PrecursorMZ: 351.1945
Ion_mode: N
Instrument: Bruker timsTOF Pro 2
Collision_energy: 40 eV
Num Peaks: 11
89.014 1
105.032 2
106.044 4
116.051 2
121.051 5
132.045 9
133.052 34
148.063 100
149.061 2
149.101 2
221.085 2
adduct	[M-H]-
neutral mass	352.2012
formula	C19H24N6O
fragments	148.063 C6H6N5-; 133.052 C6H5N4-; 121.051 C5H5N4-
smiles	n1nc2ccc(NCc3ccccc3CN3CCC(O)CC3)nn2c1C
